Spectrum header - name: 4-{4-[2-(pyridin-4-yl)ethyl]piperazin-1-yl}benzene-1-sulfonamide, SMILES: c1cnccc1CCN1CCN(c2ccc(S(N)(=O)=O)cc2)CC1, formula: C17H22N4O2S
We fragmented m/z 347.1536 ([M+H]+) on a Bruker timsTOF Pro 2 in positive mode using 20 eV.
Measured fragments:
254.097	100	C11H16N3O2S+
347.154	43	C17H23N4O2S+
330.127	11	C17H20N3O2S+
256.095	7
106.066	5	C7H8N+
266.164	3	C17H20N3+
